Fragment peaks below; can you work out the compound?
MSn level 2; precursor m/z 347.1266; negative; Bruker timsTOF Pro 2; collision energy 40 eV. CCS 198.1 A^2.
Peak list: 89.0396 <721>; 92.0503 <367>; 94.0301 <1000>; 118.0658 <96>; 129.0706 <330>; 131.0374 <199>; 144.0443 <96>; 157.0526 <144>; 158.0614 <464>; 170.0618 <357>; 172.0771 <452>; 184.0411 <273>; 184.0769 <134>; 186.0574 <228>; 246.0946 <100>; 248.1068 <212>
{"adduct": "[M-H]-", "neutral_mass": "348.1335", "precursor_ion": "C18H15N6O2-", "formula": "C18H16N6O2", "groups": "amide, lactam, benzene ring", "smiles": "O=C(NC1CCN(c2ccccc2)C1=O)c1ccc(-c2nnn[nH]2)cc1"}
